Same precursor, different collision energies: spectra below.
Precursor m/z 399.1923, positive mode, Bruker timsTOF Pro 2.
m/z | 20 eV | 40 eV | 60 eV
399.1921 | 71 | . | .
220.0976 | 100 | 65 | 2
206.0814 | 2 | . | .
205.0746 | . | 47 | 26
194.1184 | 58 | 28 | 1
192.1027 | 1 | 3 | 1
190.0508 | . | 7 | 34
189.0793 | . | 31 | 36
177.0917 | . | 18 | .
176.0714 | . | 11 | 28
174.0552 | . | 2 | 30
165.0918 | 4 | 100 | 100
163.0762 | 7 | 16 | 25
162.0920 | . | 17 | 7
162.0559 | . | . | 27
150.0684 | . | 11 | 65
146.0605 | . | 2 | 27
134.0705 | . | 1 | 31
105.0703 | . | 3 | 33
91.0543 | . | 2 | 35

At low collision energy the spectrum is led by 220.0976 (C12H14NO3+); at high energy, 165.0918 (C10H13O2+) takes over.
What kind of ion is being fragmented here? [M+H]+. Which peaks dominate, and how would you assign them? 220.0976 C12H14NO3+, 194.1184 C11H16NO2+, 190.0508 C10H8NO3+, 189.0793 C11H11NO2+, 177.0917 C11H13O2+, 176.0714 C10H10NO2+, 174.0552 C10H8NO2+, 165.0918 C10H13O2+. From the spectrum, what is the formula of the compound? C22H26N2O5. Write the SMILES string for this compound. COc1cc2c(cc1OC)CN(C(=O)NCCc1ccc3c(c1)OCCO3)CC2.
